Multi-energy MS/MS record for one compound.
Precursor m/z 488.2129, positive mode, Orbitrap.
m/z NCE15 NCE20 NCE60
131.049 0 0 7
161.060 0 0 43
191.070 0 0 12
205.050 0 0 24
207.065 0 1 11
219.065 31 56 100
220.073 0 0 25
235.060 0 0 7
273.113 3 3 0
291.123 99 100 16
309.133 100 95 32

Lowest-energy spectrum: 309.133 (C16H21O6+) on top. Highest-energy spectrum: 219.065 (C12H11O4+) on top.
How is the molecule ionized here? [M+NH4]+. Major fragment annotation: 309.133 C16H21O6+, 291.123 C16H19O5+, 220.073 C12H12O4+, 219.065 C12H11O4+, 207.065 C11H11O4+, 205.050 C11H9O4+, 191.070 C11H11O3+, 161.060 C10H9O2+. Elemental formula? C22H30O11. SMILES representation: COc1cc2oc(=O)ccc2c(OC)c1CC(O)C(C)(C)OC1OC(CO)C(O)C(O)C1O.
